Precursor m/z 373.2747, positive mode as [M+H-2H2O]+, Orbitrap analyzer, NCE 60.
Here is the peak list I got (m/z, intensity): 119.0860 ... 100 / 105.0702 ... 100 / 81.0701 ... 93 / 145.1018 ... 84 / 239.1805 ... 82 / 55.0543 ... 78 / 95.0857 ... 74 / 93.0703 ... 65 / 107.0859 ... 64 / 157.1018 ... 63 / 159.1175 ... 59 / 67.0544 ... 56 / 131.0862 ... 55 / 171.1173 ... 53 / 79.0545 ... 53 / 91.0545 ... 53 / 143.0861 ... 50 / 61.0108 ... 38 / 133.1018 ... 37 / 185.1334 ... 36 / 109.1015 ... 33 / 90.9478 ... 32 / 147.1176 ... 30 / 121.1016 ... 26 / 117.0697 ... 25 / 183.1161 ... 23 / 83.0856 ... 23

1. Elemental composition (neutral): C24H40O5
2. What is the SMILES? CC(CCC(=O)O)C1CCC2C3C(O)CC4CC(O)CCC4(C)C3CC(O)C12C
3. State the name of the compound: cholic acid
4. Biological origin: Homo sapiens, Caenorhabditis elegans
